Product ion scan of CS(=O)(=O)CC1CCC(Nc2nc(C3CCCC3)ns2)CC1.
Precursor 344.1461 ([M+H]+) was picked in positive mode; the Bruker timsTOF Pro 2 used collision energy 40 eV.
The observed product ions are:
170.0756: 1.00
95.0865: 0.59
128.0537: 0.52
344.1467: 0.09
75.0022: 0.05
93.0712: 0.05
81.0016: 0.03
